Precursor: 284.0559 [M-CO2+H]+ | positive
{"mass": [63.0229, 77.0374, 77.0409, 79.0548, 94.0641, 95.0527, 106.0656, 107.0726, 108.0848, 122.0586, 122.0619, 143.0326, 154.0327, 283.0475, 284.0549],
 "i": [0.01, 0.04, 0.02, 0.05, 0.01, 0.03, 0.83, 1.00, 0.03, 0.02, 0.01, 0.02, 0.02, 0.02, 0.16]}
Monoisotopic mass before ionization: 327.0377
What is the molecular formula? C14H11F2NO4S
Can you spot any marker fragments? 77.0374 = phenyl
Note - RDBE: 9
Structure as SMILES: CN(c1ccc(C(=O)O)cc1)S(=O)(=O)c1cc(F)cc(F)c1
Instrument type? Bruker timsTOF Pro 2
CE: stepped 20/40/60 eV
CCS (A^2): 158.7
